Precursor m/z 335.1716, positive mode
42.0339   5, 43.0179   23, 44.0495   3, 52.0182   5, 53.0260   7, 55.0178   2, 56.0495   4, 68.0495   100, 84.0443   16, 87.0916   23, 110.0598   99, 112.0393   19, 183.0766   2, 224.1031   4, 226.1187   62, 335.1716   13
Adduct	[M+H]+
Neutral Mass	334.1641
Formula	C16H22N4O4
Groups	amide; imide; tertiary amine; piperazine
Smiles	Cc1noc(C)c1CN1CCN(C(=O)CN2C(=O)CCC2=O)CC1
Instrument	Orbitrap ID-X, MSn scans merged into one pseudo-MS2
Collision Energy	NCE 20/30/40/60 merged
